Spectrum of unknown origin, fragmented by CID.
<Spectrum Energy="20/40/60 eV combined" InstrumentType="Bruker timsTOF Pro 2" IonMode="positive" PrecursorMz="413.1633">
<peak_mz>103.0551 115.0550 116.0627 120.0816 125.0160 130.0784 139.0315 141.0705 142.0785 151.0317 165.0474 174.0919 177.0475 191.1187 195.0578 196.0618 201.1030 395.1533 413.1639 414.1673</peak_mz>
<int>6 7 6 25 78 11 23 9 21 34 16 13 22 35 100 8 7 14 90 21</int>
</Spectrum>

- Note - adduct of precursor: [M+H]+
- Deduce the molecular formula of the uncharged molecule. C23H25ClN2O3
- What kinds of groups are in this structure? amide; lactam; benzene ring; aryl chloride
- Structure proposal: c1(Cl)ccccc1C1(C(=O)NC2CCN(c3ccc(C)cc3)C2=O)CCOCC1
